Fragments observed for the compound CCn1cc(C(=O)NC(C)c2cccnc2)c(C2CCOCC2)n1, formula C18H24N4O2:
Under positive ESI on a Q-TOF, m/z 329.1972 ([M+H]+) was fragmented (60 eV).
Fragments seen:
106.0658:100
78.0349:23
133.0769:22
77.0395:19
80.0505:13
79.0548:12
161.1083:10
132.0696:9
109.0405:9
109.0773:8
Collision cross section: 178.9
